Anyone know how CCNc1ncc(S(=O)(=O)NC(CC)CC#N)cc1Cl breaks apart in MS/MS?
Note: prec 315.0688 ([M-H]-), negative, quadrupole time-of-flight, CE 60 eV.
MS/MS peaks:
strong (>30%): 124.9911 [C5H2ClN2-] 125.9992 [C5H3ClN2-] 91.0297 [C5H3N2-] 127.0070 [C5H4ClN2-]
medium (5-30%): 115.0308 177.0129 141.9944 130.0535
weak (<5%): 129.0452 131.0618 117.0468 189.9624 [C5H3ClN2O2S-]
CCS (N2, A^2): 172.2
